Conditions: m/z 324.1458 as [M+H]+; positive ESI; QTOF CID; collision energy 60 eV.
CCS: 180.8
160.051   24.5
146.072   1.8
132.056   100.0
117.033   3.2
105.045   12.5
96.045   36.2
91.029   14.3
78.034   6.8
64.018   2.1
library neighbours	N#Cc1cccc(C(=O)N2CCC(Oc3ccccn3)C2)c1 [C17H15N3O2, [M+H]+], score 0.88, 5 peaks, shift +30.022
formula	C17H17N5O2
rdbe	12
smiles	Cn1cnc2cc(C(=O)N3CCC(Oc4ccncc4)C3)cnc21
name	4-{[(3R)-1-{3-methyl-3H-imidazo[4,5-b]pyridine-6-carbonyl}pyrrolidin-3-yl]oxy}pyridine
